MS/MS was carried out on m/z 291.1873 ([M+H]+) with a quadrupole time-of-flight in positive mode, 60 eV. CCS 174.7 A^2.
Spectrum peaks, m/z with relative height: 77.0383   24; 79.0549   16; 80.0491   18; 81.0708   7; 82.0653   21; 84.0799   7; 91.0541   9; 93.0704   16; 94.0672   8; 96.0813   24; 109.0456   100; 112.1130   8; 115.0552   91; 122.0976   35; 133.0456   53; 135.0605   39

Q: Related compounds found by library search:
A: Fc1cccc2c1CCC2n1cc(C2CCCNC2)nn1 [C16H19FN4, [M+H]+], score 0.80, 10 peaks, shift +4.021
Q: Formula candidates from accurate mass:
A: C19H27Cl (-0.4 ppm), C17H23FN2O (+2.0 ppm), C7H21F3N8O (+3.4 ppm); 13 CHNOPSFCl formulas within 10 ppm
Q: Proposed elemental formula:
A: C17H23FN2O
Q: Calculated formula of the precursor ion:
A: C17H24FN2O+
Q: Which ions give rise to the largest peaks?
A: 135.0605 C9H8F+, 133.0456 C9H6F+, 109.0456 C7H6F+, 96.0813 C6H10N+, 77.0383 C6H5+
Q: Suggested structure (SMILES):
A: O=C(CCC1CCNCC1)NC1CC1c1cccc(F)c1
